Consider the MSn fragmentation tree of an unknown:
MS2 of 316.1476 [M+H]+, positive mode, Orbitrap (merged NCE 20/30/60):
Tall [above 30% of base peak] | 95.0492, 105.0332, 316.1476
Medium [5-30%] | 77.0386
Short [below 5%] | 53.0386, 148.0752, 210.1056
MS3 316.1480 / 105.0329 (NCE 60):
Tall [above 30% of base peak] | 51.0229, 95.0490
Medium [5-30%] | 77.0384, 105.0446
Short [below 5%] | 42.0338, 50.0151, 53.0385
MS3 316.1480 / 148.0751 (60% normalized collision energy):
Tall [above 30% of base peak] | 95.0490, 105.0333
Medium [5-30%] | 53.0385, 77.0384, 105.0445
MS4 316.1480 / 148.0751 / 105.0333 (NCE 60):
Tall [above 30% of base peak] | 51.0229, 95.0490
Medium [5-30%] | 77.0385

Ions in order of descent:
C17H22N3OS+, minus C10H17N3S gives C7H5O+
C17H22N3OS+, minus C8H12N2S gives C9H10NO+, minus C2H5N gives C7H5O+
formula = C17H21N3OS
smiles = c1(N2CCN(C(=O)c3ccccc3)CC2)ncc(C(C)C)s1
